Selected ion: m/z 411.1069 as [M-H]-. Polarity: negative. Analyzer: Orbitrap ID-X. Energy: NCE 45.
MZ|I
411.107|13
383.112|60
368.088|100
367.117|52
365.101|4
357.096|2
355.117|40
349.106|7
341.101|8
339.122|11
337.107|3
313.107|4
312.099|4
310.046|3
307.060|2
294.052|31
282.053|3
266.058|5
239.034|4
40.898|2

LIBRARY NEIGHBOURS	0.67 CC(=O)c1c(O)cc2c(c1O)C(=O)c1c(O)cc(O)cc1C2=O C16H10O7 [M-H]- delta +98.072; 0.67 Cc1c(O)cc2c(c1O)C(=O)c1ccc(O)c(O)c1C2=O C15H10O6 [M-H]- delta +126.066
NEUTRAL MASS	412.1158
FORMULA	C22H20O8
PRECURSOR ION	C22H19O8-
FRAGMENTS	383.112 C21H19O7-, 368.088 C20H16O7-, 367.117 C21H19O6-
SMILES	c12c(cc3oc4c(CCC(C)(C)O)ccc(O)c4c(=O)c3c1O)OC1OC=CC21O
NAME	Austocystin D
MAIN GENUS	Aspergillus
